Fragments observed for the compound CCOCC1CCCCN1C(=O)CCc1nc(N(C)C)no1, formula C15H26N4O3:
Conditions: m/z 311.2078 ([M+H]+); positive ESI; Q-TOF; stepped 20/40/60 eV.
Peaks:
81.0703 17% | 98.0969 44% | 144.1386 18% | 152.1075 80% | 168.0772 25% | 226.1442 89% | 265.1662 100% | 311.2080 33%
CCS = 175.1
